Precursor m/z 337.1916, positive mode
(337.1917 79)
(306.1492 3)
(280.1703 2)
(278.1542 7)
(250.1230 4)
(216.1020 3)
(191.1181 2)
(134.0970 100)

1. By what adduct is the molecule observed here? [M+H]+
2. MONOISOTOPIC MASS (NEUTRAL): 336.1838
3. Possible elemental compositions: C21H24N2O2 (+1.6 ppm), C13H28N4O4S (+3.6 ppm), C19H23F3N2 (+8.9 ppm); 31 CHNOPSFCl formulas within 10 ppm
4. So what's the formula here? C21H24N2O2
5. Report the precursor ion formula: C21H25N2O2+
6. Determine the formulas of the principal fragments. 306.1492 C20H20NO2+; 250.1230 C17H16NO+; 134.0970 C9H12N+
7. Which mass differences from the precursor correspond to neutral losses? CH5N (methylamine) to 306.1492
8. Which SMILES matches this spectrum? CC(C(=O)N(C)Cc1cccc(N(C)C)c1)c1cc2ccccc2o1
9. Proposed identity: 2-(1-benzofuran-2-yl)-N-{[3-(dimethylamino)phenyl]methyl}-N-methylpropanamide
10. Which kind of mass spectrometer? Bruker timsTOF Pro 2
11. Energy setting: 20 eV
12. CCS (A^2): 174.1
